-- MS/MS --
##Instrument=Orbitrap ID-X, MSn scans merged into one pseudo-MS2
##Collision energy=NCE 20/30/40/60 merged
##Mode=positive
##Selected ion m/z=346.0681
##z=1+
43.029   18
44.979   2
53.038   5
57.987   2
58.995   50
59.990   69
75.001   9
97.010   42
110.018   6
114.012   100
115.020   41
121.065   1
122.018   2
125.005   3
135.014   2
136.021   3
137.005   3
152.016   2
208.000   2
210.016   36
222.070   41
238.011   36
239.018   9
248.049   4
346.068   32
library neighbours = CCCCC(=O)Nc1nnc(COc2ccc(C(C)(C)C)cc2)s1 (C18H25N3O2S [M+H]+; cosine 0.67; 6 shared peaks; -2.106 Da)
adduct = [M+H]+
formula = C16H15N3O2S2
smiles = c1(NC(=O)Cc2cccs2)nnc(COc2ccc(C)cc2)s1
